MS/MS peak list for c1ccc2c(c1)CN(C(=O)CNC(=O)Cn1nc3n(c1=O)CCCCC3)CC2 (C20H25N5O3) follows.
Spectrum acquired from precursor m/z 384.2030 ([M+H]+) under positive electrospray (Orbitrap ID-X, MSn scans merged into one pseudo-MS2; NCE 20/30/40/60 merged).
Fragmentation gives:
41.0386 / 4 C3H5+; 42.0339 / 3 C2H4N+; 55.0542 / 17 C4H7+; 69.0698 / 13 C5H9+; 79.0541 / 4 C6H7+; 91.0541 / 6 C7H7+; 96.0807 / 33; 105.0698 / 11 C8H9+; 115.0541 / 5 C9H7+; 117.0698 / 9 C9H9+; 118.0650 / 3 C8H8N+; 119.0728 / 5 C8H9N+; 134.0963 / 80 C9H12N+; 166.0975 / 100 C8H12N3O+; 194.0923 / 31 C9H12N3O2+; 223.1190 / 18 C10H15N4O2+; 251.1138 / 24 C11H15N4O3+; 384.2031 / 3 C20H26N5O3+
